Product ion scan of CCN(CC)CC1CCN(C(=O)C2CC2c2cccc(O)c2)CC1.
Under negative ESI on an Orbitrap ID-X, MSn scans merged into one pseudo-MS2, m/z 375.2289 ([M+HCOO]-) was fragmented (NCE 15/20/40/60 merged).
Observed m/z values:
m/z 44.9977, Int. 100.0
m/z 106.0424, Int. 7.1
m/z 107.0501, Int. 2.8
m/z 131.0501, Int. 3.7
m/z 133.0656, Int. 2.6
m/z 158.0372, Int. 4.4
m/z 159.0450, Int. 21.0
m/z 285.1025, Int. 5.2
m/z 329.2235, Int. 57.8
